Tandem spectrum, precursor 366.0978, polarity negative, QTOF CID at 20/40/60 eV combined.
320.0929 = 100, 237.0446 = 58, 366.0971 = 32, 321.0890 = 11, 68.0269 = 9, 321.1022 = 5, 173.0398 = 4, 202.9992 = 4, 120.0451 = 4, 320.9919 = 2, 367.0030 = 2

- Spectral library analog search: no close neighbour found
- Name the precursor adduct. [M+HCOO]-
- Formulas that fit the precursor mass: C14H16ClN5O2 (+1.1 ppm), C14H24ClNOS2 (+2.5 ppm), C12H21ClN3O3P (-4.1 ppm), C10H22F2NO4PS (+6.5 ppm); 62 CHNOPSFCl formulas within 10 ppm
- Composition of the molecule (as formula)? C14H16ClN5O2
- Compound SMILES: O=C(c1ccc(Cl)cn1)N1CCCC(O)(Cn2ccnn2)C1
